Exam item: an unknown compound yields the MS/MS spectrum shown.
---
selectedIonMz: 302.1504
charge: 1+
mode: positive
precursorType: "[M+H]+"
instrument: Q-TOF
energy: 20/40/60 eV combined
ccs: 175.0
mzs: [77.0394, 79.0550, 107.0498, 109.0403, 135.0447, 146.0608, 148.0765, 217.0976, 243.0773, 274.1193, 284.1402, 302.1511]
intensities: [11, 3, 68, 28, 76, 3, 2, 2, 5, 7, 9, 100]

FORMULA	C16H19N3O3
SMILES	CCn1nc(C)cc1C(=O)N(C)Cc1ccc(C(=O)O)cc1
